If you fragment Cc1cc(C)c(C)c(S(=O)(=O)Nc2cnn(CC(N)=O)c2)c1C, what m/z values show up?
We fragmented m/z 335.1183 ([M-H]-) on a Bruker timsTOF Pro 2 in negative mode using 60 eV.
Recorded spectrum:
strong (>30%): 63.962 [O2S-] 133.103 [C10H13-]
medium (5-30%): 78.972 [HNO2S-] 79.980 [H2NO2S-] 149.097 197.064 [C10H13O2S-] 201.006
weak (<5%): 94.039 [C4H4N3-]
